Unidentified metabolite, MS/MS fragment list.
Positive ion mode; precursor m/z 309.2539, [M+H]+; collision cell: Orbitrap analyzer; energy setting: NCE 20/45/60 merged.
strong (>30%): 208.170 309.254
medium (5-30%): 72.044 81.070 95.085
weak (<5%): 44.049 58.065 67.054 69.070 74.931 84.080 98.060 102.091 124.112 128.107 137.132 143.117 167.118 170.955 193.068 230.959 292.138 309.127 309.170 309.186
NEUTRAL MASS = 308.2464
PRECURSOR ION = C18H33N2O2+
FRAGMENTS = 208.170 C13H22NO+, 137.132 C10H17+, 128.107 C7H14NO+, 95.085 C7H11+, 81.070 C6H9+, 72.044 C3H6NO+
FORMULA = C18H32N2O2
RDBE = 4
GROUPS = amide; alcohol; tertiary amine; piperidine
SMILES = O=C(NCCN1CCC(O)CC1)C1CCCC2CCCCC21
